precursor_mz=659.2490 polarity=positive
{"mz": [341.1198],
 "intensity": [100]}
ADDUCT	[2M+Na]+
FORMULA	C13H17F3N4O2
PRECURSOR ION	C26H34F6N8NaO4+
INSTRUMENT	Bruker timsTOF Pro 2
COLLISION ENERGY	20/40/60 eV combined
CCS	246.6
